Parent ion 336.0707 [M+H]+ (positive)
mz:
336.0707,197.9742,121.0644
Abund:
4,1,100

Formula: C15H18BrN3O
Fragment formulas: 121.0644 C8H9O+
Signature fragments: 121.0644 = methoxybenzyl
Identify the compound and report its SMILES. COc1ccc(CN2CC(Cn3cc(Br)cn3)C2)cc1
Instrument: Orbitrap ID-X
Collision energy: NCE 30%
